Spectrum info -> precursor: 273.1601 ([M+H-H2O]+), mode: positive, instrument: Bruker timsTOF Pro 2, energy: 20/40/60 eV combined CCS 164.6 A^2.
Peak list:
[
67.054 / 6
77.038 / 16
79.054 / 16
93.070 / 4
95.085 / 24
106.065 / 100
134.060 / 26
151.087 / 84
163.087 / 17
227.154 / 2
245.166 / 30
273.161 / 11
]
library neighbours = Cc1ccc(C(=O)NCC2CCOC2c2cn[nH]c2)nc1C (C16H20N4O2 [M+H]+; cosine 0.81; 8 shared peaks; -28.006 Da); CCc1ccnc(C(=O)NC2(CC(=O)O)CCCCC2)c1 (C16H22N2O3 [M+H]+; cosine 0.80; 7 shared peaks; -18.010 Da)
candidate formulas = C16H22N2O3 (+1.2 ppm), C13H23FN2O4 (-2.7 ppm), C9H19FN8O2 (+6.5 ppm), C16H25ClF2 (+7.2 ppm), C16H22F4 (-8.2 ppm); 14 CHNOPSFCl formulas within 10 ppm
formula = C16H22N2O3
fragments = 245.166 C15H21N2O+; 163.087 C9H11N2O+; 151.087 C8H11N2O+; 134.060 C8H8NO+; 106.065 C7H8N+; 95.085 C7H11+; 79.054 C6H7+; 77.038 C6H5+
neutral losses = CO (carbon monoxide) to 245.166
smiles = CCc1ccnc(C(=O)NCC2(C(=O)O)CCCCC2)c1
